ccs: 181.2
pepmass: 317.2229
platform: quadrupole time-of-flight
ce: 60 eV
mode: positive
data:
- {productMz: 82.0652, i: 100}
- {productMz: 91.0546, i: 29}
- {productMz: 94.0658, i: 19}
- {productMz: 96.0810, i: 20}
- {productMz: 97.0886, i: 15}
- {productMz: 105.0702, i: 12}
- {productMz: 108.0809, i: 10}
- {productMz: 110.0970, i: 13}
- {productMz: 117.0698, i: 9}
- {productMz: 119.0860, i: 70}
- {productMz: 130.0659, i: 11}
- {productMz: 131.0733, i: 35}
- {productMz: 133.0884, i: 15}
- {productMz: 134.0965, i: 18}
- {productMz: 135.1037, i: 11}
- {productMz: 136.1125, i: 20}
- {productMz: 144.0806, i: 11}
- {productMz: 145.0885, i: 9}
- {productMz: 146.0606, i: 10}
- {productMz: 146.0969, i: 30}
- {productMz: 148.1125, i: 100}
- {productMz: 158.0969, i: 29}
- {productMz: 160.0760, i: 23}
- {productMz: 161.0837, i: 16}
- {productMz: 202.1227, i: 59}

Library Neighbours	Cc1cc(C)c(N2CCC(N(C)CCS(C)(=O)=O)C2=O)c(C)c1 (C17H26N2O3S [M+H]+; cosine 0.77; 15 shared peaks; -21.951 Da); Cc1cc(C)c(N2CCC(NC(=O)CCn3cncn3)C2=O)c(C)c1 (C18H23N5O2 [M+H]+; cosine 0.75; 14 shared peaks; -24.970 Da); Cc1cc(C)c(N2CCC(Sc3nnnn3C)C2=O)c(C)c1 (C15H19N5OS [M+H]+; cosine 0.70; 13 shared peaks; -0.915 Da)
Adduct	[M+H]+
Candidate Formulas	C19H28N2O2 (+1.7 ppm), C17H33O3P (-3.5 ppm), C14H29ClN6 (+4.4 ppm), C17H27F3N2 (+9.5 ppm); 12 CHNOPSFCl formulas within 10 ppm
Formula	C19H28N2O2
Smiles	Cc1cc(C)c(N2CCC(N3CCC(O)C(C)C3)C2=O)c(C)c1
Name	3-(4-hydroxy-3-methylpiperidin-1-yl)-1-(2,4,6-trimethylphenyl)pyrrolidin-2-one
